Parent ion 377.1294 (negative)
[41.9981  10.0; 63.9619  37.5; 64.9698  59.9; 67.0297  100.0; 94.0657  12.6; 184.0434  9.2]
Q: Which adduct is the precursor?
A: [M-H]-
Q: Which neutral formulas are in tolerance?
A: C17H19F5N2O2 (0.0 ppm), C17H22N4O4S (+1.3 ppm), C13H21F2N6O3P (-3.7 ppm); 64 CHNOPSFCl formulas within 5 ppm
Q: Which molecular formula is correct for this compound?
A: C17H22N4O4S
Q: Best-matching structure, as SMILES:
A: CN(C)c1cccc(S(=O)(=O)N2CCCC(n3cc(C(=O)O)cn3)C2)c1
Q: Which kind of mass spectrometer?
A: Orbitrap ID-X
Q: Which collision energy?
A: 60% (normalized)
